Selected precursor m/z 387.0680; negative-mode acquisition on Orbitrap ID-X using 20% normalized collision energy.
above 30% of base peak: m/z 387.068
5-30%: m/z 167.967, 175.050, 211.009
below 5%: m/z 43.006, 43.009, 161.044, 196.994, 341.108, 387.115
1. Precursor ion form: [M-H]-
2. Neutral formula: C18H17ClN4O2S
3. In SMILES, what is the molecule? CC(=O)Nc1ccc(NC(=O)CN(C)c2nc3c(Cl)cccc3s2)cc1
